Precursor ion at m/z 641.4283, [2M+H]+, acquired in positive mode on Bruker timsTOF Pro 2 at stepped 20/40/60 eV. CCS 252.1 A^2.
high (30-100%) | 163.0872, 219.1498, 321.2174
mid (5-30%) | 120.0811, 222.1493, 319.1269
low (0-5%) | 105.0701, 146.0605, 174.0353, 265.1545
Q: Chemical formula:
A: C18H28N2O3
Q: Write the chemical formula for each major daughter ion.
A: 321.2174 C18H29N2O3+, 265.1545 C14H21N2O3+, 222.1493 C13H20NO2+, 219.1498 C13H19N2O+, 163.0872 C9H11N2O+, 120.0811 C8H10N+, 105.0701 C8H9+
Q: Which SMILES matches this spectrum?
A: C1COCCC1OCc1cccc(CNC(=O)NC(C)(C)C)c1
